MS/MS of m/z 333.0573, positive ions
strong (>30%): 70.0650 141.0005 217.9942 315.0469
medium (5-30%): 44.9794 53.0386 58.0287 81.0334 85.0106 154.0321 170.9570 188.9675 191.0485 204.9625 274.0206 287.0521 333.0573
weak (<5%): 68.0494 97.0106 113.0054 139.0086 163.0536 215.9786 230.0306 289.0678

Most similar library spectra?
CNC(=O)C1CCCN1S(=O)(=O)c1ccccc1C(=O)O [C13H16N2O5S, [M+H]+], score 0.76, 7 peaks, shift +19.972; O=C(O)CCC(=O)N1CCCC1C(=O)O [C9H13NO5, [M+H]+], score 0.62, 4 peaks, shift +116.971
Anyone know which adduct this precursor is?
[M+H]+
Which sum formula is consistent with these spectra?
C12H16N2O5S2
Molecular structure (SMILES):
CNC(=O)C1CCCN1S(=O)(=O)c1c(C)csc1C(=O)O
Which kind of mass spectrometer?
Orbitrap ID-X
Collision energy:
stepped or merged NCE 15/20/60
